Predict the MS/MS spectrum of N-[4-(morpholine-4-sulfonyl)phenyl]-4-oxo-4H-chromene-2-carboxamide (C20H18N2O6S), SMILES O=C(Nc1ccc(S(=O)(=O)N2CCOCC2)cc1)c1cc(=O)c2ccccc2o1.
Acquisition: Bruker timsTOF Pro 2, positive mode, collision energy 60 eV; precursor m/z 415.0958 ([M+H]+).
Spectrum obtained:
intense [above 30% of base peak]: 89.039 144.045 [C9H6NO+] 180.082 190.066 191.073 207.068 208.075 219.068 235.064 236.071 [C15H10NO2+] 247.063
moderate [5-30%]: 264.066 [C16H10NO3+]
Collision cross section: 209.2
